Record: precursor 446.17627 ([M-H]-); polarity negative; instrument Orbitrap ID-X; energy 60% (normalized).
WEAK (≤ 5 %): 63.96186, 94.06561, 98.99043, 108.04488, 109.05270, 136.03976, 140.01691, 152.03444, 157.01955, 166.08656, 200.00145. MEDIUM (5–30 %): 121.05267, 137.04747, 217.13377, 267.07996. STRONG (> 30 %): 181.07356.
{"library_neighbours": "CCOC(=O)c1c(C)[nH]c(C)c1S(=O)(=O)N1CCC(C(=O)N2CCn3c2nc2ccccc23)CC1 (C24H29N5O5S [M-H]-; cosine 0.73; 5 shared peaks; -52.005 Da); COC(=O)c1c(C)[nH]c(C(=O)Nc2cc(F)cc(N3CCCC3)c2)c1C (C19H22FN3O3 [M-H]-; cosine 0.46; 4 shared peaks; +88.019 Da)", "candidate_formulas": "C15H29N9O3S2 (+0.2 ppm), C17H32F3N3O3S2 (-0.4 ppm), C22H29N3O5S (+1.7 ppm), C20H31F2N3O2S2 (+2.2 ppm), C20H23F6N5 (-5.0 ppm); 82 CHNOPSFCl formulas within 5 ppm", "formula": "C22H29N3O5S", "fragments": "267.07996 C12H15N2O3S-, 217.13377 C13H17N2O-, 166.08656 C9H12NO2-, 157.01955 C6H7NO2S-, 137.04747 C7H7NO2-, 136.03976 C7H6NO2-, 121.05267 C7H7NO-, 94.06561 C6H8N-", "name": "ETHYL 4-{[4-(BENZYLCARBAMOYL)PIPERIDIN-1-YL]SULFONYL}-2,5-DIMETHYL-1H-PYRROLE-3-CARBOXYLATE", "smiles": "CCOC(=O)c1c(C)[nH]c(C)c1S(=O)(=O)N1CCC(C(=O)NCc2ccccc2)CC1"}
